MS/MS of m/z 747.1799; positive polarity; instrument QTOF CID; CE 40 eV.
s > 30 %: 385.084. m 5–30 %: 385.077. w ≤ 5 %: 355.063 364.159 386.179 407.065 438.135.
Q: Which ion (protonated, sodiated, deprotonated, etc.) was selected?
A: [2M+Na]+
Q: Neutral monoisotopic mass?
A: 362.0936
Q: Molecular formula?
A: C17H18N2O5S
